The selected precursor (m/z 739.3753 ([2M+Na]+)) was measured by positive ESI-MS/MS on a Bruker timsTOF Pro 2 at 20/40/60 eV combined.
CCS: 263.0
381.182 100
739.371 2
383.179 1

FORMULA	C17H30N2O4S
